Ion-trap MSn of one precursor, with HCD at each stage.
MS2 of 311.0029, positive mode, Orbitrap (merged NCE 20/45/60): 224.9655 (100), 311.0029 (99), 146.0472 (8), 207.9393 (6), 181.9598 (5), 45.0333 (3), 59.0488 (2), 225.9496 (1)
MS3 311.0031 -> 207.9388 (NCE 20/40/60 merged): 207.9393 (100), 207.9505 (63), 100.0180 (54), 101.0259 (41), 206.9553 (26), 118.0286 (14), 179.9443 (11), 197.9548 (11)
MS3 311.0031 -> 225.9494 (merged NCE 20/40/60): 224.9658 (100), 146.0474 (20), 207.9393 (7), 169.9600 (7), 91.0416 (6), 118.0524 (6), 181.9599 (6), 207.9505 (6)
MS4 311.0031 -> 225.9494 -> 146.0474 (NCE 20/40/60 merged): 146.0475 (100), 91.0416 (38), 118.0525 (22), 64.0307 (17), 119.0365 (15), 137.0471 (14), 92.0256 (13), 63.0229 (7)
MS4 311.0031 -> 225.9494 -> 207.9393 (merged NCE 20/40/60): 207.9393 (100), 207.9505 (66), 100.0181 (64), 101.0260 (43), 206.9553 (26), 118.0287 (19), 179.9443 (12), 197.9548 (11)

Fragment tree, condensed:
C12H12BrN2O3+ -(C4H9NO2)-> C8H3BrNO+
Note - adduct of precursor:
[M+H]+
What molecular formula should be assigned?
C12H11BrN2O3
Title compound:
3-(6-Bromo-4-oxoquinazolin-3(4H)-yl)-2-methylpropanoic acid
Deduced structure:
CC(Cn1cnc2ccc(Br)cc2c1=O)C(=O)O
